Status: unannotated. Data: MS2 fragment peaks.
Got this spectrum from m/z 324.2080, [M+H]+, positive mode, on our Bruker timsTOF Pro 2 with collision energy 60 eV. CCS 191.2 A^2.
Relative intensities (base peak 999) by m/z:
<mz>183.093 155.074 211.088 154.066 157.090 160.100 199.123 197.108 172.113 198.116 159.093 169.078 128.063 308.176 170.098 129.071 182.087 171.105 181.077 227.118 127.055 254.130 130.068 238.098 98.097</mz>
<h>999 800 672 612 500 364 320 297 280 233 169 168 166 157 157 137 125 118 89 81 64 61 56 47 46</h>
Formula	C20H25N3O
Smiles	O=C(c1cncc(-c2ccc(N(C)C)cc2)c1)N1CCC(C)(C)C1
